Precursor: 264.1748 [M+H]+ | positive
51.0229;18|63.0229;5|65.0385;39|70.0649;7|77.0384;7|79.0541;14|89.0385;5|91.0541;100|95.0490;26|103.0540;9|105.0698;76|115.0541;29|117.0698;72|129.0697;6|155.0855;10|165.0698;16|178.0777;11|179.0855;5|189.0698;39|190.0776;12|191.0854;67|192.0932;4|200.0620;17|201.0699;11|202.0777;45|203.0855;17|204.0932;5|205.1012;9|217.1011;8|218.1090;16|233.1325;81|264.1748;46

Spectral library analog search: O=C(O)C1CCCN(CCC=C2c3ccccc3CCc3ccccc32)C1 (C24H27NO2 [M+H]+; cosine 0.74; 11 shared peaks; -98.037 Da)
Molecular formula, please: C19H21N
Determine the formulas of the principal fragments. 233.1325 C18H17+; 105.0698 C8H9+; 91.0541 C7H7+
So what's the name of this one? nortriptyline
Proposed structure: CNCCC=C1c2ccccc2CCc2ccccc21
Which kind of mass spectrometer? Orbitrap ID-X, MSn scans merged into one pseudo-MS2
Which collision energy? stepped or merged NCE 20/30/40/60
